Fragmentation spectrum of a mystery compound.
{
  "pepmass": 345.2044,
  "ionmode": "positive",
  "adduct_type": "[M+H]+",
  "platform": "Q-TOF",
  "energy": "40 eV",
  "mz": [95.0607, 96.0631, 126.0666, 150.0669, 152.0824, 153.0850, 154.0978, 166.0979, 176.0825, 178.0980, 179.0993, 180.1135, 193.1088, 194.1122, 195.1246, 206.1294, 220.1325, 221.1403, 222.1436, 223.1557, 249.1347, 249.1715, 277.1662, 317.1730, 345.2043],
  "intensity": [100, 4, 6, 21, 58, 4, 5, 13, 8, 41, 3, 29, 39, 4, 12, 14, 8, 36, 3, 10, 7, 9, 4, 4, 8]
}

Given [M+H]+, one obtains M = 345.2044 - 1.0073 = 344.1971 Da.
Of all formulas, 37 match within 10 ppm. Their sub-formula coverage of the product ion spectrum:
C14H25FN6O3 -0.3 ppm, 95%
C15H29N4O3P -1.8 ppm, 93%
C17H24N6O2 +3.0 ppm, 96%
C12H25ClN10 +5.5 ppm, 95%
C14H28N6O2S -6.7 ppm, 93%
Selected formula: C17H24N6O2 (error +3.0 ppm, RDBE 9).
Observed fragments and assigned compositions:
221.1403 C11H17N4O+, loss of C6H8N2O
193.1088 C9H13N4O+, loss of C8H12N2O
180.1135 C9H14N3O+, loss of C8H11N3O
178.0980 C9H12N3O+, loss of C8H13N3O
152.0824 C7H10N3O+, loss of C10H15N3O
150.0669 C7H8N3O+, loss of C10H17N3O
95.0607 C5H7N2+, loss of C12H18N4O2
Structural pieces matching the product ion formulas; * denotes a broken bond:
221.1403 *N1CCN(c2nc(C)cc(OCC)n2)CC1
95.0607 *C(C)n1cccn1
The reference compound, CCOc1cc(C)nc(N2CCN(C(=O)C(C)n3cccn3)CC2)n1, has the formula C17H24N6O2.
